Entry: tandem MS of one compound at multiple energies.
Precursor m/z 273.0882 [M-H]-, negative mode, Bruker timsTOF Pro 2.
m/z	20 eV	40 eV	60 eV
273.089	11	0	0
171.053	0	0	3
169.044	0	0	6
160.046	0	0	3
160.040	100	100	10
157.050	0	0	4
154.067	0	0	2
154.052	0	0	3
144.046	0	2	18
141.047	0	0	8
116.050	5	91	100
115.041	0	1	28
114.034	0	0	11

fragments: 144.046 C9H6NO-; 116.050 C8H6N-; 115.041 C5H7O3-; 114.034 C8H4N-
formula: C14H14N2O4
name: 4-(1H-indole-5-carbonyl)morpholine-3-carboxylic acid
smiles: O=C(O)C1COCCN1C(=O)c1ccc2[nH]ccc2c1
